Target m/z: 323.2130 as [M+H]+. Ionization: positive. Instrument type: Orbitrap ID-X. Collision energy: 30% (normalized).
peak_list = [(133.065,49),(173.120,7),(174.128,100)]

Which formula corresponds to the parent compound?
C21H26N2O
Deduced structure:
Cc1ccc(C(=O)NCCc2ccc3c(c2)CCCN3C)cc1C
